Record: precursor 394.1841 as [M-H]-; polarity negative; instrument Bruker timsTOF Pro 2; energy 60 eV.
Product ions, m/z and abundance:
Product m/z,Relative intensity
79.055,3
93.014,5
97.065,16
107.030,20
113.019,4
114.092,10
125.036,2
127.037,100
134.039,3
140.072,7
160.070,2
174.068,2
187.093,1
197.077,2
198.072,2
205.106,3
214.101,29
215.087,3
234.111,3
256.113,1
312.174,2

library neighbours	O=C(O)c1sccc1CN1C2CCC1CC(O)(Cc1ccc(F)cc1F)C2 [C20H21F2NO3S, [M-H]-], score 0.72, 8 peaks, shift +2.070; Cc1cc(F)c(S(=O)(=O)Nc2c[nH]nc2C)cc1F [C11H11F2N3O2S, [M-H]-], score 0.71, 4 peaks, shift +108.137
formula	C21H27F2NO4
groups	carboxylic acid, amide, alcohol, benzene ring, piperidine, pyrrolidine, aryl fluoride
smiles	CC(C)(CC(=O)O)CC(=O)N1C2CCC1CC(O)(Cc1ccc(F)cc1F)C2
